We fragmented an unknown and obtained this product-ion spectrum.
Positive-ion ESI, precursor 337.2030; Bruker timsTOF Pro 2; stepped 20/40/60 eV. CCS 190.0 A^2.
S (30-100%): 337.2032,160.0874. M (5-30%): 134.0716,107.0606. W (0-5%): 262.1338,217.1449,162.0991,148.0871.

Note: [M+H]+ assumed; M = 337.2030 - 1.0073 = 336.1957 Da.
Taking C20H24N4O from the 25 candidates at 10 ppm (+2.1 ppm error, RDBE 11).
Explained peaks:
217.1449 C12H17N4+, loss of C8H8O
160.0874 C9H10N3+, loss of C11H15NO
148.0871 C8H10N3+, loss of C12H15NO
134.0716 C7H8N3+, loss of C13H17NO
Substructures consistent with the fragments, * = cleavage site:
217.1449 *C(C)CN(*)Cc1cn2c(C)cc(C)nc2n1
160.0874 *Cc1cn2c(C)cc(C)nc2n1
148.0871 *c1cn2c(C)cc(C)nc2n1
The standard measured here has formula C20H24N4O and structure Cc1cc(C)n2cc(CN3CC(C)OC(c4ccccc4)C3)nc2n1.
